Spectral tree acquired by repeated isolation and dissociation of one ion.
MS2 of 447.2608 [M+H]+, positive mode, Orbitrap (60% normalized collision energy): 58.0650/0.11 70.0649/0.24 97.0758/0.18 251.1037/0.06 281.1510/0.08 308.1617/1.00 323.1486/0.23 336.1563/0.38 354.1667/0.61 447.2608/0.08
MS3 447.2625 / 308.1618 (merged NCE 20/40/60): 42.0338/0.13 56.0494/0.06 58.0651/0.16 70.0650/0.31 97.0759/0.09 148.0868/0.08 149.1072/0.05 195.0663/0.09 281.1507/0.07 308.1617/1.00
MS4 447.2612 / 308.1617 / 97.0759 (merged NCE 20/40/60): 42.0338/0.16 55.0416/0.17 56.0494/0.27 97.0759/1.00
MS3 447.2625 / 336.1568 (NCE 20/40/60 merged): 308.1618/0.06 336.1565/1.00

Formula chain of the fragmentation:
C24H31N8O+, minus C8H13NO gives C16H18N7+, minus C11H9N5 gives C5H9N2+
C24H31N8O+, minus C7H13N gives C17H18N7O+
Formula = C24H30N8O
Smiles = CN1CCN(c2ccc(Nc3ncc4cc5n(c4n3)C3(CCCCC3)CNC5=O)nc2)CC1
Name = Trilaciclib
